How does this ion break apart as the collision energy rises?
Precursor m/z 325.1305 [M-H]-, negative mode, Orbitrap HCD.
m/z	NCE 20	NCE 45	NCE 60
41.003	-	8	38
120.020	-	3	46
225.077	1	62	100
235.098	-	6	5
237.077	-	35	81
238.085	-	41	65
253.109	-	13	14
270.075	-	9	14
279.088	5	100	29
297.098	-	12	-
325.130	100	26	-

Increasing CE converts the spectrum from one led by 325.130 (C17H17N4O3-) to one led by 225.077 (C12H9N4O-).
fragments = 297.098 C15H13N4O3-; 279.088 C15H11N4O2-; 253.109 C14H13N4O-; 237.077 C13H9N4O-; 225.077 C12H9N4O-; 41.003 C2HO-
formula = C17H18N4O3
smiles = [nH]1c(-c2ccccc2)nc2nc(C)c(CCC(=O)OCC)c(=O)n12
